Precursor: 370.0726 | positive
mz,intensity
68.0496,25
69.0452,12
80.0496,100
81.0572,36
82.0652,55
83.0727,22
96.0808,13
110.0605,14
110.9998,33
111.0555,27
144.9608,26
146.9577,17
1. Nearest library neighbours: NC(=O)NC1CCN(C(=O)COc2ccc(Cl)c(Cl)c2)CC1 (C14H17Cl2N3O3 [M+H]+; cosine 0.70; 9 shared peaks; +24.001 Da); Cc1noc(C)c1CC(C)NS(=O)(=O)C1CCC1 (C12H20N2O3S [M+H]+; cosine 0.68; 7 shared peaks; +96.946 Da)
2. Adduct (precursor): [M+H]+
3. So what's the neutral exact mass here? 369.0647
4. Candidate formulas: C16H17Cl2N3O3 (+1.7 ppm), C8H22ClFN5O2PS2 (+7.6 ppm), C12H13ClFN9S (-9.2 ppm); 142 CHNOPSFCl formulas within 10 ppm
5. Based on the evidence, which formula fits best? C16H17Cl2N3O3
6. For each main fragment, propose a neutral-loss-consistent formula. 111.0555 C5H7N2O+, 110.9998 C6H4Cl+, 82.0652 C5H8N+, 81.0572 C5H7N+, 80.0496 C5H6N+
7. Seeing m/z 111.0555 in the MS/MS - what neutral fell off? C11H11Cl2NO2
8. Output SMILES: Cc1noc(C2CCCN(C(=O)COc3ccc(Cl)cc3Cl)C2)n1
9. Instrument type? Bruker timsTOF Pro 2
10. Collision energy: 60 eV
11. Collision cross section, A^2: 178.8
